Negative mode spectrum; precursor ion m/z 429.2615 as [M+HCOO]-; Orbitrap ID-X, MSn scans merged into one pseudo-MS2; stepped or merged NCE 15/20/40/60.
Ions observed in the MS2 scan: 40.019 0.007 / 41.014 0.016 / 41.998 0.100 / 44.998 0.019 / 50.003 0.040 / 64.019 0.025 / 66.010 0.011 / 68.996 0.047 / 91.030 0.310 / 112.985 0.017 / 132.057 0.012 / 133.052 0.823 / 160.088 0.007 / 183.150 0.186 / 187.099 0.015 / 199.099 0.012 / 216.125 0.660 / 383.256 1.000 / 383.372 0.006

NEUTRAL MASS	384.2638
FORMULA	C21H32N6O
DIAGNOSTIC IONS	41.998 = cyanate
GROUPS	amide; tertiary amine; piperidine
SMILES	CC(C)CN1CCCC(C(=O)NCC(Nc2ncnn3cccc23)C2CC2)C1
NAME	N-[2-cyclopropyl-2-({pyrrolo[2,1-f][1,2,4]triazin-4-yl}amino)ethyl]-1-(2-methylpropyl)piperidine-3-carboxamide
